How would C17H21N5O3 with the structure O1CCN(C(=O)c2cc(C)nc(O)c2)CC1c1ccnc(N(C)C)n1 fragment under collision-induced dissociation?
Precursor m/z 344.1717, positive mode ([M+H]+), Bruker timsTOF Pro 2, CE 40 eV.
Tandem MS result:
108.0447 72 = C6H6NO+, 135.0557 53 = C7H7N2O+, 136.0398 100 = C7H6NO2+,
138.1032 21 = C7H12N3+, 150.1032 5 = C8H12N3+, 164.0822 5 = C8H10N3O+,
166.0982 47 = C8H12N3O+, 177.1134 5 = C9H13N4+, 179.0821 75 = C9H11N2O2+,
245.1404 10, 273.1356 19 = C14H17N4O2+, 344.1709 5 = C17H22N5O3+
